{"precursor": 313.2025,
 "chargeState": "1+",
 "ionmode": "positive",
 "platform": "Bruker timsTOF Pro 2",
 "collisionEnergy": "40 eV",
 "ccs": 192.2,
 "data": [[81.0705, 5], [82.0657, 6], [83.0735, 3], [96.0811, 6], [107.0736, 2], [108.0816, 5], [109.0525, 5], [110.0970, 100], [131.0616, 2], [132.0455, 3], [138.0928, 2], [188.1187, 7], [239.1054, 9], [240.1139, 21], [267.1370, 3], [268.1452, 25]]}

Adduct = [M+H]+
Formula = C18H24N4O
Smiles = n1c(-c2ccc(CN(C)C)cc2)noc1C12CCCN(CC1)C2
